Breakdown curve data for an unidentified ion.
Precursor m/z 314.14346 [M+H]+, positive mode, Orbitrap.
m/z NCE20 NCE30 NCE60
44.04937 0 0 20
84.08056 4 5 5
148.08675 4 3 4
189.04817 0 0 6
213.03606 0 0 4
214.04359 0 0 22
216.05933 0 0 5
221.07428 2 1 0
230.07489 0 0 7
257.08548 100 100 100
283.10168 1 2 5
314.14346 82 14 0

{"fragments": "257.08548 C13H13N4S+; 214.04359 C11H8N3S+; 44.04937 C2H6N+", "formula": "C16H19N5S", "smiles": "CN1CCN(c2ncnc3c2sc2nc(C)cc(C)c23)CC1", "name": "7,9-dimethyl-4-(4-methylpiperazino)pyrido[3',2':4,5]thieno[3,2-d]pyrimidine"}
